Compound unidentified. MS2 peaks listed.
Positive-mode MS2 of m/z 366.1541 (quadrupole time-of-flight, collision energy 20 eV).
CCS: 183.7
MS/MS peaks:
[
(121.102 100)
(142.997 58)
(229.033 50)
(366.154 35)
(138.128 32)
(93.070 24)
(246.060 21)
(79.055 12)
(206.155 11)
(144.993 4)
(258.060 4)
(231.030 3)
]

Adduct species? [M+H]+
Assigned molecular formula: C19H24FNO3S
2D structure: CC(CC(=O)N1CC2(CCC2)C1C1CC1)S(=O)(=O)c1ccc(F)cc1
